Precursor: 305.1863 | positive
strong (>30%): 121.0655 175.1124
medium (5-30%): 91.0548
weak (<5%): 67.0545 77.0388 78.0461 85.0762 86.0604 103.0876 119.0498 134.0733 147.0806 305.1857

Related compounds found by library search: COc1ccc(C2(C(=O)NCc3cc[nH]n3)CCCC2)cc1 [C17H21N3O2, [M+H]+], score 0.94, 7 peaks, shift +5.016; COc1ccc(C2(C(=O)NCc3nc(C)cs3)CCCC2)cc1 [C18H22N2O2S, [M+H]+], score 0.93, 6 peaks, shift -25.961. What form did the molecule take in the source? [M+H]+. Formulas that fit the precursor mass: C17H24N2O3 (+1.1 ppm), C14H25FN2O4 (-2.7 ppm), C15H29O4P (-4.3 ppm), C12H24F4N2O2 (+5.4 ppm), C15H21FN6 (-7.1 ppm); 16 CHNOPSFCl formulas within 10 ppm. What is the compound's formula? C17H24N2O3. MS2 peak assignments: 175.1124 C12H15O+, 134.0733 C9H10O+, 121.0655 C8H9O+, 91.0548 C7H7+. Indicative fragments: 77.0388 = phenyl. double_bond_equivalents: 7. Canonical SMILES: COc1ccc(C2(C(=O)NCCNC(C)=O)CCCC2)cc1. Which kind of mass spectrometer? Bruker timsTOF Pro 2. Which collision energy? 20/40/60 eV combined. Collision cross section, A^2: 175.2.
